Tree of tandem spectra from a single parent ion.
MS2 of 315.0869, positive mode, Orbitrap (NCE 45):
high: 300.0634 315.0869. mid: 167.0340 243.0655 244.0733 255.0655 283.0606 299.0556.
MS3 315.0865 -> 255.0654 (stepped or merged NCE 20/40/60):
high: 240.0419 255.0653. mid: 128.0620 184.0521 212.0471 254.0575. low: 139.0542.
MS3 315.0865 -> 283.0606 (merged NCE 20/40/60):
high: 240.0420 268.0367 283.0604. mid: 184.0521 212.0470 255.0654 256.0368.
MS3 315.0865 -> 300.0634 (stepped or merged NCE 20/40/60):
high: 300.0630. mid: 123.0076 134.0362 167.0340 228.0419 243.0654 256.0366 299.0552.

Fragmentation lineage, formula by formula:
C17H15O6+ -(C2H4O2)-> C15H11O4+
C17H15O6+ -(CH4O)-> C16H11O5+
C17H15O6+ -(CH3)-> C16H12O6+
What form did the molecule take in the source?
[M+H]+
What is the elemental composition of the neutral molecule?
C17H14O6
Classify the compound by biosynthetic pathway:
Shikimates and Phenylpropanoids > Isoflavonoids
Putative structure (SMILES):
COc1ccc(-c2coc3cc(O)c(OC)cc3c2=O)cc1O
Q: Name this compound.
Odoratin
Taxonomic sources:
Dipteryx odorata, Astragalus mongholicus, Astragalus membranaceus, Dalbergia parviflora and 2 more
